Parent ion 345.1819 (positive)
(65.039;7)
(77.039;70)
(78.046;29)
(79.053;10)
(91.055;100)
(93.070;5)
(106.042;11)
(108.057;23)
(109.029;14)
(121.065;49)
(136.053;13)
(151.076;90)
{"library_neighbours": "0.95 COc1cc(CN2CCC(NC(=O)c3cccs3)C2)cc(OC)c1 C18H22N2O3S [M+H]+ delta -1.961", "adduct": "[M+H]+", "formula": "C19H24N2O4", "fragments": "151.076 C9H11O2+, 136.053 C8H8O2+, 121.065 C8H9O+, 109.029 C6H5O2+, 108.057 C7H8O+, 91.055 C7H7+, 78.046 C6H6+, 77.039 C6H5+", "diagnostic_ions": "91.055 = benzyl/tropylium, 77.039 = phenyl", "groups": "amide; methoxy; tertiary amine; benzene ring; pyrrolidine; furan", "smiles": "O(C)c1cc(CN2CCC(NC(=O)c3coc(C)c3)C2)cc(OC)c1", "instrument": "Bruker timsTOF Pro 2", "collision_energy": "60 eV", "ccs": "187.1"}
